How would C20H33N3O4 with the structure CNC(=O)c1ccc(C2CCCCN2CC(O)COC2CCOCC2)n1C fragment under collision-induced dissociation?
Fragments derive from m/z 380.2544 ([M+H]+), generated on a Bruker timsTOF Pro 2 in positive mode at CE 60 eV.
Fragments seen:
strong (>30%): 94.0653 [C6H8N+] 107.0728 [C7H9N+] 120.0810 [C8H10N+] 146.0963 [C10H12N+] 148.1128 [C10H14N+]
medium (5-30%): 67.0541 [C5H7+] 82.0649 [C5H8N+] 91.0548 [C7H7+] 108.0798 [C7H10N+] 132.0807 [C9H10N+] 134.0962 [C9H12N+] 174.0918 [C11H12NO+]
